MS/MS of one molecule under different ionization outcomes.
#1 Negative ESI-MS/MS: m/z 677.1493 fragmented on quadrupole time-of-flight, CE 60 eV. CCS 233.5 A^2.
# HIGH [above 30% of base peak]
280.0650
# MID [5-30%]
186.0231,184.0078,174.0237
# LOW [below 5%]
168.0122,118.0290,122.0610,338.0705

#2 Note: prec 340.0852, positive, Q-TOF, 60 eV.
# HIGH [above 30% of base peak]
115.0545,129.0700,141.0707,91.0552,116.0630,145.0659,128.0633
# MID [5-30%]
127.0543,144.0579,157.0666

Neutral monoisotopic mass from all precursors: 339.0783 from 677.1493 as [2M-H]-, 339.0779 from 340.0852 as [M+H]+.
Based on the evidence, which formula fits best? C15H17NO6S. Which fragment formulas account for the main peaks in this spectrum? from the [2M-H]- precursor, 280.0650 C13H14NO4S-; 186.0231 C7H8NO3S-; 184.0078 C7H6NO3S-; 174.0237 C6H8NO3S-. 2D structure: Cc1cc(S(=O)(=O)NCc2cccc(OCC(=O)O)c2)c(C)o1.
